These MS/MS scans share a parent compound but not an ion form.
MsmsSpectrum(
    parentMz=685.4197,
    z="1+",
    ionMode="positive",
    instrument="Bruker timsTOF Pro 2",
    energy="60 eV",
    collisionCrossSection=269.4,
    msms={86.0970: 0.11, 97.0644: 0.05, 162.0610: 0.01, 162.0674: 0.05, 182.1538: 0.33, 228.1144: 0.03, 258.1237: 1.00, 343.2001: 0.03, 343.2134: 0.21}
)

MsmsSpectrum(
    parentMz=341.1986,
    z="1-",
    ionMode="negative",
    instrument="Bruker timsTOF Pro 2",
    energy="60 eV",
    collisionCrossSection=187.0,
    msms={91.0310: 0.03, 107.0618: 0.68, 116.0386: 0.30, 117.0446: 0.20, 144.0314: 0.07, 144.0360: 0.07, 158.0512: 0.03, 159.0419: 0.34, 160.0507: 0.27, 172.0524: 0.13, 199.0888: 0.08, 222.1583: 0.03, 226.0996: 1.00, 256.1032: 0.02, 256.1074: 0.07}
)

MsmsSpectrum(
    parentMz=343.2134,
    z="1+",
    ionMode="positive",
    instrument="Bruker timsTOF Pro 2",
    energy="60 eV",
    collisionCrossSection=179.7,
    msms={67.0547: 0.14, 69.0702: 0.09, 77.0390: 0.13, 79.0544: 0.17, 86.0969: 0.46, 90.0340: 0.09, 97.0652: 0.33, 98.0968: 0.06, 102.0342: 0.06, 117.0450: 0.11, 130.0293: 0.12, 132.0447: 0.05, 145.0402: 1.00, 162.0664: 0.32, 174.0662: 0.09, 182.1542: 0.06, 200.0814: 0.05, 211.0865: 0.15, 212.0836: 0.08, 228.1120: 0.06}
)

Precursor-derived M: 342.2062 from 685.4197 as [2M+H]+; 342.2059 from 341.1986 as [M-H]-; 342.2061 from 343.2134 as [M+H]+.
Formula: C19H26N4O2
Fragments: from the [M+H]+ precursor, 162.0664 C8H8N3O+; 145.0402 C8H5N2O+; 97.0652 C6H9O+; 86.0969 C5H12N+; 79.0544 C6H7+
Name: 2-({[4-(piperidin-1-yl)oxan-4-yl]methyl}amino)-3,4-dihydroquinazolin-4-one
Smiles: O=c1[nH]c(NCC2(N3CCCCC3)CCOCC2)nc2ccccc12
